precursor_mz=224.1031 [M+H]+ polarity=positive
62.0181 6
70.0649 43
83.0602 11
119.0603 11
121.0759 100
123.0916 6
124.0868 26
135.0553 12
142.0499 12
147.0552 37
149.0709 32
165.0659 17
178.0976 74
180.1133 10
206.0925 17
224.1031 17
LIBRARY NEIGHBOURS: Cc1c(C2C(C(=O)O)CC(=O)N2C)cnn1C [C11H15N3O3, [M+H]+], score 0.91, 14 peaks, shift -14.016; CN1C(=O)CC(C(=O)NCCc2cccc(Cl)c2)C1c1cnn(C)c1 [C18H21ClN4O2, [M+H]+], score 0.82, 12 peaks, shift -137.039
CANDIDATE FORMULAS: C10H13N3O3 (+0.6 ppm), C8H15F2N3S (+1.6 ppm), C5H14ClN7O (+4.4 ppm), C7H14FN3O4 (-4.5 ppm)
FORMULA: C10H13N3O3
FRAGMENTS: 178.0976 C9H12N3O+; 121.0759 C7H9N2+; 70.0649 C4H8N+
NEUTRAL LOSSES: CH2O2 (formic acid (or H2O + CO)) to 178.0976
SMILES: C(=O)(O)C1CC(=O)N(C)C1c1cnn(C)c1
INSTRUMENT: Orbitrap ID-X
COLLISION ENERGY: NCE 30
